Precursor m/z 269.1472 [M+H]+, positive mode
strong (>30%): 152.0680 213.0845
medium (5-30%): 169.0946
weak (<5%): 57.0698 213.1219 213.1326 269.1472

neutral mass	268.1399
formula	C11H19F3N2O2
fragments	213.0845 C7H12F3N2O2+, 169.0946 C6H12F3N2+, 152.0680 C6H9F3N+
neutral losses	C4H8 (butene) to 213.0845, C5H8O2 (a Boc group, as isobutene + CO2) to 169.0946
smiles	CC(C)(C)OC(=O)NC1CNCC(C(F)(F)F)C1
instrument	Orbitrap ID-X
collision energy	NCE 20
